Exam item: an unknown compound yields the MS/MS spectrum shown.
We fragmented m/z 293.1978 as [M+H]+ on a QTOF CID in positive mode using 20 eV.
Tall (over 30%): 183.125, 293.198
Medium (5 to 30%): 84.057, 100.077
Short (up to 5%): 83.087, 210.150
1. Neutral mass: 292.1899
2. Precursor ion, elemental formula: C15H25N4O2+
3. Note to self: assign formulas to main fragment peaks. 183.125 C8H15N4O+; 100.077 C5H10NO+; 84.057 C3H6N3+
4. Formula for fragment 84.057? C3H6N3+
5. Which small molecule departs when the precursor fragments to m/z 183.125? C7H10O
6. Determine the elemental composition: C15H24N4O2
7. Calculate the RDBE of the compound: 6
8. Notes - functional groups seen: amide; methoxy; pyrrolidine
9. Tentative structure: COC1CC(c2nncn2C)N(C(=O)C2CCCCC2)C1
10. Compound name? 3-[(2S,4R)-1-cyclohexanecarbonyl-4-methoxypyrrolidin-2-yl]-4-methyl-4H-1,2,4-triazole
